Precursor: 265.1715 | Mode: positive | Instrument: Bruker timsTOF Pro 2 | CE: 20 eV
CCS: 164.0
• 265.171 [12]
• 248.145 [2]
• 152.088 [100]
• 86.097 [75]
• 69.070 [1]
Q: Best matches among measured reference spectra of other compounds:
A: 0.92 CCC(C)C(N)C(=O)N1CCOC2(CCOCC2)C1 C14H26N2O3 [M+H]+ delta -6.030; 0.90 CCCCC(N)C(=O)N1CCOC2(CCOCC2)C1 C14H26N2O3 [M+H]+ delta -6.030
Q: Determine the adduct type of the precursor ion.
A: [M+H]+
Q: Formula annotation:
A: C15H21FN2O
Q: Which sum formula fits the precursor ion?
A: C15H22FN2O+
Q: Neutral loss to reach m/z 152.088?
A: C6H11NO
Q: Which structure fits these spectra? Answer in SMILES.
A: CCCCC(N)C(=O)N1CCc2c(F)cccc2C1
Q: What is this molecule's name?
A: 2-amino-1-(5-fluoro-1,2,3,4-tetrahydroisoquinolin-2-yl)hexan-1-one
